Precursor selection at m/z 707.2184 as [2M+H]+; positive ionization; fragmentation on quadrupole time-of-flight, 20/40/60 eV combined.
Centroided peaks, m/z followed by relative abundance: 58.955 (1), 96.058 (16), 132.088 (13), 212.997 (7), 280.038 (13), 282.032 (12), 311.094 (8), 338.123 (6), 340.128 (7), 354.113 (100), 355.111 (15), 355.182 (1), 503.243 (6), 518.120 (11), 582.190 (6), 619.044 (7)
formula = C15H19N3O5S
precursor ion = C30H39N6O10S2+
groups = carboxylic acid; sulfonamide; benzene ring; pyrazole
smiles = c1ccc(S(=O)(=O)Nc2cnn(C)c2C(=O)O)cc1OC(C)CC
